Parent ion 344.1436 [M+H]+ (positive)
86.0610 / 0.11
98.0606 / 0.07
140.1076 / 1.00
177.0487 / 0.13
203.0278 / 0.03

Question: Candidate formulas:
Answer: C18H21N3O2S (+2.6 ppm), C17H26ClNO2S (-2.8 ppm), C12H23F2N3O4S (-4.1 ppm), C10H19F6N3O3 (+9.5 ppm), C16H20F3N3S (+9.7 ppm); 60 CHNOPSFCl formulas within 10 ppm
Question: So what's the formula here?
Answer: C18H21N3O2S
Question: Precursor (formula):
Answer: C18H22N3O2S+
Question: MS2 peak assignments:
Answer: 177.0487 C9H9N2S+; 140.1076 C8H14NO+; 86.0610 C4H8NO+
Question: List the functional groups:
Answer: amide, lactam, benzene ring, thiazole
Question: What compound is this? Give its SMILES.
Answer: CC(C)C(C(=O)Nc1cnc(-c2ccccc2)s1)N1CCCC1=O
Question: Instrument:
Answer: Bruker timsTOF Pro 2
Question: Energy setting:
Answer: 40 eV
Question: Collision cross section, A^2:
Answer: 185.2
